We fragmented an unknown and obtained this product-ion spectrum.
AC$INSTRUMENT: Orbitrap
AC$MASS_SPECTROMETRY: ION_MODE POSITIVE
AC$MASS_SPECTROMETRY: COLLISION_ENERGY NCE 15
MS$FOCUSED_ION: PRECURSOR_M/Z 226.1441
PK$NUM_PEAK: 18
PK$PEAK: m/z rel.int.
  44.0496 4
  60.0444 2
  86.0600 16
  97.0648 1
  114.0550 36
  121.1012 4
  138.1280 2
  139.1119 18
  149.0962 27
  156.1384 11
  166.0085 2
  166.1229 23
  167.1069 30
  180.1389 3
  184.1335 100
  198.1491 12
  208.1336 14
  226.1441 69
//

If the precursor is [M+H-H2O]+, then M = 226.1441 + 17.0033 = 243.1474 Da.
2 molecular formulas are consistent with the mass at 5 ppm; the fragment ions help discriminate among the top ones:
C12H21NO4 +1.4 ppm, 99%
The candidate C12H21NO4 wins on explained fragment intensity; error +1.4 ppm, RDBE 3.
What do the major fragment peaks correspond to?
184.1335 C10H18NO2+, loss of ketene (C2H2O)
167.1069 C10H15O2+, loss of C2H5NO
166.1229 C10H16NO+, loss of C2H4O2
149.0962 C10H13O+, loss of C2H7NO2
114.0550 C5H8NO2+, loss of C7H12O
Annotated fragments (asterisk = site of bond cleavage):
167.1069 *C(=O)C(C)CCCCC(=O)C(*)C
114.0550 *C(=O)C(C)NC(C)=O
Hence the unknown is CC(=O)NC(C)C(=O)CCCCC(C)C(=O)O, corresponding to C12H21NO4.
